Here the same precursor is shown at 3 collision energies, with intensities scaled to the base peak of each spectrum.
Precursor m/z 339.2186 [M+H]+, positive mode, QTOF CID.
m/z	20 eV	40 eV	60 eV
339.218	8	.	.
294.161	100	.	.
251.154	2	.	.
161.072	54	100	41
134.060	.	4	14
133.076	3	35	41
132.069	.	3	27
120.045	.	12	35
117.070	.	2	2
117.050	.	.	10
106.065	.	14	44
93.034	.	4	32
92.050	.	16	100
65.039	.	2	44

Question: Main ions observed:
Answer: 294.161 C18H20N3O+, 161.072 C9H9N2O+, 133.076 C8H9N2+, 132.069 C8H8N2+, 65.039 C5H5+
Question: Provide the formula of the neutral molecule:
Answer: C20H26N4O
Question: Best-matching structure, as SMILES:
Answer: Cc1ncc(C(=O)NC(C)C(c2ccccc2)N(C)C)c(C2CC2)n1
